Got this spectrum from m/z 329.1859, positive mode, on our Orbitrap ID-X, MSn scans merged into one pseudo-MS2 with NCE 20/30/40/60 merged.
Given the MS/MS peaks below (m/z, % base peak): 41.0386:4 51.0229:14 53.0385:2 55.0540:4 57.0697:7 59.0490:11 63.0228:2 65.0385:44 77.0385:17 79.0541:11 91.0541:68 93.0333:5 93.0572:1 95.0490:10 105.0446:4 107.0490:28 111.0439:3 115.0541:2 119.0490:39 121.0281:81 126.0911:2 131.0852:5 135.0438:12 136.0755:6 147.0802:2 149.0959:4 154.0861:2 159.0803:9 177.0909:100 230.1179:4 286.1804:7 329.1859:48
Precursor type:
[M+H]+
Candidate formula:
C19H24N2O3
Formula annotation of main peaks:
177.0909 C11H13O2+; 121.0281 C7H5O2+; 91.0541 C7H7+
Which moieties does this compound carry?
amide, benzene ring
2D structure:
CCCCOc1ccccc1C(=O)Nc1onc2c1CC(C)CC2
